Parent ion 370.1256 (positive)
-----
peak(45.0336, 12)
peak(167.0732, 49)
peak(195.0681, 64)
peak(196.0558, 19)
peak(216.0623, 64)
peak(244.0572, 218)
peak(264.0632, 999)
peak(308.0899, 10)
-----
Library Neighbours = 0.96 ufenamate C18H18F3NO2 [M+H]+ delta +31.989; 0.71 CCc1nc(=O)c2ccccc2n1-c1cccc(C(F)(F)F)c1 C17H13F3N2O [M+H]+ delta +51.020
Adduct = [M+H]+
Formula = C18H18F3NO4
Smiles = O=C(OCCOCCO)c1ccccc1Nc1cccc(C(F)(F)F)c1
Name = Etofenamate
Instrument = Orbitrap ID-X
Collision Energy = merged NCE 15/20/60
